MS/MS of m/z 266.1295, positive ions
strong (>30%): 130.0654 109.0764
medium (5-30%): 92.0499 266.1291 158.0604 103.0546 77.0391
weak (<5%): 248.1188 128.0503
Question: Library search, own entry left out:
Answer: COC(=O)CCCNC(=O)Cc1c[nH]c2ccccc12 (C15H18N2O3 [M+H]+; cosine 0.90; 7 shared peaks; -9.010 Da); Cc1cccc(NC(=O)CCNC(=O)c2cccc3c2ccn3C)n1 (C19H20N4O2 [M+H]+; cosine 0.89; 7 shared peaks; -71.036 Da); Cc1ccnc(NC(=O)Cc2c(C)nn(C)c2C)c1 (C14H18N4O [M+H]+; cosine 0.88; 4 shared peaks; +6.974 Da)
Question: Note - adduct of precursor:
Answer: [M+H]+
Question: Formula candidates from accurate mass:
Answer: C13H16FN3O2 (-1.6 ppm), C16H15N3O (+2.7 ppm), C8H16F5N3O (+3.3 ppm), C8H19N5O3S (+5.1 ppm), C11H21FNO3P (-7.9 ppm); 12 CHNOPSFCl formulas within 10 ppm
Question: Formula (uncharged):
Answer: C16H15N3O
Question: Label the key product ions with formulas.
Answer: 130.0654 C9H8N+; 109.0764 C6H9N2+; 92.0499 C6H6N+
Question: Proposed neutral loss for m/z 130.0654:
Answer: C7H8N2O
Question: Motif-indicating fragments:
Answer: 130.0654 = indolylmethyl (quinolinium); 77.0391 = phenyl
Question: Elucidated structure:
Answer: O=C(Cc1c[nH]c2ccccc12)NCc1ccccn1
Question: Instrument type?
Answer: Bruker timsTOF Pro 2
Question: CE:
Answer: 20/40/60 eV combined
Question: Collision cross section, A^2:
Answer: 163.2
